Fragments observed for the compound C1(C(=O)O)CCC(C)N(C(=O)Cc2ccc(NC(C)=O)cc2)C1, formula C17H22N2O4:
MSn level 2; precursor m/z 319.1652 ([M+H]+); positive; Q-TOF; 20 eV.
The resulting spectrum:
144.1025,100 "C7H14NO2+"
319.1655,44 "C17H23N2O4+"
126.0920,36 "C7H12NO+"
301.1555,20 "C17H21N2O3+"
148.0763,17 "C9H10NO+"
273.1604,9 "C16H21N2O2+"
98.0969,7 "C6H12N+"
106.0654,4 "C7H8N+"
176.0715,3 "C10H10NO2+"
Collision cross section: 180.0
